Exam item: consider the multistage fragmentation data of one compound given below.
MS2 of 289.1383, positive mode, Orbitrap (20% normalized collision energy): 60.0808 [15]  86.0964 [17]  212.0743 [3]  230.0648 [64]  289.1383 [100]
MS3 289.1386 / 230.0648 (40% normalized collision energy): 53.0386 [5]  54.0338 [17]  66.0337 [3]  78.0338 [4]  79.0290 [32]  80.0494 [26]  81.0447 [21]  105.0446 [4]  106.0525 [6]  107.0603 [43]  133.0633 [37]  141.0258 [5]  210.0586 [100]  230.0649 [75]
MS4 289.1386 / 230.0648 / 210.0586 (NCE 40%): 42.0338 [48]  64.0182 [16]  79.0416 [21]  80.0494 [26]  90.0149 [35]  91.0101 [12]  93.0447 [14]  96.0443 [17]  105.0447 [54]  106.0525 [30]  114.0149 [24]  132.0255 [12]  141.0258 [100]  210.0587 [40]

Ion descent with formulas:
C11H16F3N6+, minus C3H9N gives C8H7F3N5+, minus FH gives C8H6F2N5+
Adduct	[M+H]+
Formula	C11H15F3N6
Smiles	CCN(C)CCNc1ccc2nnc(C(F)(F)F)n2n1
